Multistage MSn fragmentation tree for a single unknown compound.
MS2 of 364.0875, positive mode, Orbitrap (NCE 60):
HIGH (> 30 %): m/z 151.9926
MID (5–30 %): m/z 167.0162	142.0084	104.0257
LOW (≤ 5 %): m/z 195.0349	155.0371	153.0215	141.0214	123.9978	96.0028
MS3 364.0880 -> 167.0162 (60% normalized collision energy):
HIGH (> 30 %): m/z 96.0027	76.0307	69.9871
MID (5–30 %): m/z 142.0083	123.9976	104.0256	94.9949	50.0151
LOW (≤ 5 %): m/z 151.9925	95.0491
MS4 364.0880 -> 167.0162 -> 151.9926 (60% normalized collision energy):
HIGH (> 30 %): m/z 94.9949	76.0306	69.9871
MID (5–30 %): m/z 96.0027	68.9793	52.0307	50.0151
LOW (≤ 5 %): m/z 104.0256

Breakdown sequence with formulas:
C17H19ClN3O2S+ -(C9H12ClN3)-> C8H7O2S+ -(CH3)-> C7H4O2S+
1. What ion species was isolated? [M+H]+
2. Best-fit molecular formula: C17H18ClN3O2S
3. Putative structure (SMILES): n1cc(Cl)ccc1N1CCN(C(=O)c2cccc([S+](C)[O-])c2)CC1
